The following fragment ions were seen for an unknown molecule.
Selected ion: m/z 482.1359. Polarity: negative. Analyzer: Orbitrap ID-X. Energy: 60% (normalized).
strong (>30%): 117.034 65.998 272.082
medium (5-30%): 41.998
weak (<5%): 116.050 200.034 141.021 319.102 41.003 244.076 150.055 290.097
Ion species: [M-H]-. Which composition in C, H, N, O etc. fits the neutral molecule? C27H21N3O6. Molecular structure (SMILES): COC(=O)c1ccc(C(=O)OC)c(NC(=O)c2c(-c3ccccc3)c(-c3ccccc3)n[nH]c2=O)c1.
